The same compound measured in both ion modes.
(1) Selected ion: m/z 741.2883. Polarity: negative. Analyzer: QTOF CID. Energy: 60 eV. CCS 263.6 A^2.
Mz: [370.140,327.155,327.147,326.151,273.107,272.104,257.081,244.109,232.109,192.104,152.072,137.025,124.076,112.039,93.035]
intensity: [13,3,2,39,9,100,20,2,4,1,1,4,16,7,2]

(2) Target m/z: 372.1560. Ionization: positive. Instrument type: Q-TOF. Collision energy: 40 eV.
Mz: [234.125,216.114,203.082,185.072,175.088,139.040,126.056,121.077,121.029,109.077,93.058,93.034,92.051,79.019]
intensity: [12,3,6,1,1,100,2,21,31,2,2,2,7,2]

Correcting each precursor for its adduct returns 371.1478 from 741.2883 as [2M-H]-, 371.1487 from 372.1560 as [M+H]+.
Question: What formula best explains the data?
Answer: C19H21N3O5
Question: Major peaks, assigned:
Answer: from the [M+H]+ precursor, 234.125 C12H16N3O2+; 139.040 C7H7O3+; 121.077 C7H9N2+; 121.029 C7H5O2+; 92.051 C6H6N+
Question: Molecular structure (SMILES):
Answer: Cc1oc(CN(C)C(=O)C2CC(=O)N(Cc3ccccn3)C2)cc1C(=O)O
